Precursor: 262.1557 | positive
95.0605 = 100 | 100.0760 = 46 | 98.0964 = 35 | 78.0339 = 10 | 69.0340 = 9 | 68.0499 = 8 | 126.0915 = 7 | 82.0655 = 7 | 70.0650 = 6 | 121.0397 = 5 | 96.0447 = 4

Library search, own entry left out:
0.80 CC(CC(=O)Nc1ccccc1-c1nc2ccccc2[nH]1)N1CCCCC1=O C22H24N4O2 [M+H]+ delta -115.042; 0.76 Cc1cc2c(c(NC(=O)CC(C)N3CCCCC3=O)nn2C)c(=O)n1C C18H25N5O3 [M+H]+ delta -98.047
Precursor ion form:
[M+H]+
Possible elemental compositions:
C11H20FN3O3 (-1.7 ppm), C14H19N3O2 (+2.7 ppm), C13H24ClNO2 (-4.3 ppm); 8 CHNOPSFCl formulas within 10 ppm
Write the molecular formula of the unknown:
C14H19N3O2
Which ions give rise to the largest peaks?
100.0760 C5H10NO+, 98.0964 C6H12N+, 95.0605 C5H7N2+, 78.0339 C5H4N+, 69.0340 C4H5O+
Anyone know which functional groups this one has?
amide; lactam; pyridine
Structure, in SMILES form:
O=C(CC(C)N1CCCCC1=O)Nc1cccnc1
Which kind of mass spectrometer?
Bruker timsTOF Pro 2
CE:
60 eV
CCS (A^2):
163.1
